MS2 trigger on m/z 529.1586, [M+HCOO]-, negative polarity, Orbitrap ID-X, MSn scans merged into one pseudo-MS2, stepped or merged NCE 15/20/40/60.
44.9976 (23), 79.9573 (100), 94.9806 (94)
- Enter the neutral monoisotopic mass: 484.1603
- Possible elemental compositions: C24H28N4O3S2 (+0.2 ppm), C12H31F2N8O4PS2 (-2.4 ppm), C17H31ClFN6O3PS (+3.2 ppm); 184 CHNOPSFCl formulas within 5 ppm
- Anyone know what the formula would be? C24H28N4O3S2
- Give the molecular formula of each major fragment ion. 79.9573 O3S-
- Which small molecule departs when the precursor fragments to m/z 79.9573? C25H29N4O2S
- Which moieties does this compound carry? amide, sulfonamide, benzene ring, piperazine, pyrrolidine, thiazole
- 2D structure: Cc1ccc(C)c2sc(N3CCN(C(=O)c4ccc(S(=O)(=O)N5CCCC5)cc4)CC3)nc12
